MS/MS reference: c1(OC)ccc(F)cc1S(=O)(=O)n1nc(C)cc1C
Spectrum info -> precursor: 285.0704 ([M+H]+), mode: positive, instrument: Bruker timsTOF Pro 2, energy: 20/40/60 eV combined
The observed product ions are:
high: 95.0294 [C6H4F+]; 97.0450 [C6H6F+]; 189.0022 [C7H6FO3S+]
mid: 75.0231 [C6H3+]; 77.0387 [C6H5+]; 110.0165 [C6H3FO+]; 141.0351; 285.0711 [C12H14FN2O3S+]
CCS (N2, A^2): 153.7
